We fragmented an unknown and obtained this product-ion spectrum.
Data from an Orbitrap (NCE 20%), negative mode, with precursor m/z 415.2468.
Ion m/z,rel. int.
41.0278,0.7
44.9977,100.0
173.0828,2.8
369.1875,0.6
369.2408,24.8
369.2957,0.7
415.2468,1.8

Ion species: [M+HCOO]-. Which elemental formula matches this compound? C20H30N6O. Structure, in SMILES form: CN(C)C(CNC(=O)NCc1ccc(-n2ccnc2)nc1)C1CCCCC1.
